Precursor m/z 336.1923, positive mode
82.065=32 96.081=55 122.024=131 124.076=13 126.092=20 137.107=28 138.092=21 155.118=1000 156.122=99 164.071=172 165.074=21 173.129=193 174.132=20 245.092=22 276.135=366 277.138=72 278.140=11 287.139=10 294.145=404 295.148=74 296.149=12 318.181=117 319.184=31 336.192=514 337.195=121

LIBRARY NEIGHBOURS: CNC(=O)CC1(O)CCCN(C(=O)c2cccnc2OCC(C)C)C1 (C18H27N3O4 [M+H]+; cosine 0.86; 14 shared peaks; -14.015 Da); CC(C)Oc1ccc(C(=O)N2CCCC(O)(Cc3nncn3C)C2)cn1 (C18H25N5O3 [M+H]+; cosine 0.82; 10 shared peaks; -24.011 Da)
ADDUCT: [M+H]+
NEUTRAL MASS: 335.1845
FORMULA: C17H25N3O4
NEUTRAL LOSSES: C3H6 (propene) to 294.145
SMILES: CNC(=O)CC1(O)CCCN(C(=O)c2ccc(OC(C)C)nc2)C1
INSTRUMENT: Bruker timsTOF Pro 2
COLLISION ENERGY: 20 eV
CCS: 185.4
